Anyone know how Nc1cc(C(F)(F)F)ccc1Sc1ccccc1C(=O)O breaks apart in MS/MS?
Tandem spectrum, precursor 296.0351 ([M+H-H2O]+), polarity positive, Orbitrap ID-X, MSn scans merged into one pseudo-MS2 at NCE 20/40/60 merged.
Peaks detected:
mz: [171.0264, 199.0449, 217.9882, 227.0399, 228.0275, 276.0291, 296.0351]
intensity: [8.3, 32.5, 19.6, 20.5, 9.4, 14.8, 100.0]
ion: [null, "C12H9NS+", null, "C13H9NOS+", "C13H7FNS+", "C14H8F2NOS+", "C14H9F3NOS+"]
